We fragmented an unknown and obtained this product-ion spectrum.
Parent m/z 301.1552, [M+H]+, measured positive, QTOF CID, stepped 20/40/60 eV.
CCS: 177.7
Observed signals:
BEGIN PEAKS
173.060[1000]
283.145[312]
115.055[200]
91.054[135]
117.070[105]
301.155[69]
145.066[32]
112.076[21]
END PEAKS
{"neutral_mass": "300.1474", "formula": "C17H20N2O3", "smiles": "Cc1cc2occ(C(=O)NCC3CCCC(=O)N3)c2cc1C"}
